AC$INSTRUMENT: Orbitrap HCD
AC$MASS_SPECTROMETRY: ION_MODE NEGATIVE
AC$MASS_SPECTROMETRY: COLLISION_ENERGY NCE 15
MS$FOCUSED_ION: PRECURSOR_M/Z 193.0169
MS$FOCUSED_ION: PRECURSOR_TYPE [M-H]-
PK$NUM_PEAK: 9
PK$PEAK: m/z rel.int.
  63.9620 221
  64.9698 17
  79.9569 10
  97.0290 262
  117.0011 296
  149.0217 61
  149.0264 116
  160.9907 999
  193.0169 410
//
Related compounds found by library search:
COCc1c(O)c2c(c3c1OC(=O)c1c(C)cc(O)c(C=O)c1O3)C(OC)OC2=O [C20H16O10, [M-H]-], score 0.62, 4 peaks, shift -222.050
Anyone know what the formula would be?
C6H10O5S
Proposed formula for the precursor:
C6H9O5S-
Identify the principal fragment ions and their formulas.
160.9907 C5H5O4S-; 117.0011 C4H5O2S-; 97.0290 C5H5O2-; 63.9620 O2S-
Identify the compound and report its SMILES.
COC1(C(=O)O)CCS(=O)(=O)C1
